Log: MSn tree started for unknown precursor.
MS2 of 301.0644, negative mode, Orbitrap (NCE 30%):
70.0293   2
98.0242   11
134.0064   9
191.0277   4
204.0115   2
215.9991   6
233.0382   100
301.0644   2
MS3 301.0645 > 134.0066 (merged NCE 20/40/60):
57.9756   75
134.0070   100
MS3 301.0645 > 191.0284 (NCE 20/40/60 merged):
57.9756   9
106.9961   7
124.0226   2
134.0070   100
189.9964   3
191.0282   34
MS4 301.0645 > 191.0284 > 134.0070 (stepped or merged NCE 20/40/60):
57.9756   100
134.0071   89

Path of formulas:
C15H13N2O3S- -(C8H9NO3)-> C7H4NS-
C15H13N2O3S- -(C6H6O2)-> C9H7N2OS- -(C2H3NO)-> C7H4NS-
Ion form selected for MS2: [M-H]-
Identify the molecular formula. C15H14N2O3S
Structure, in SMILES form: c1c(C(=O)NCC(C)(O)c2ccco2)ccc2ncsc12
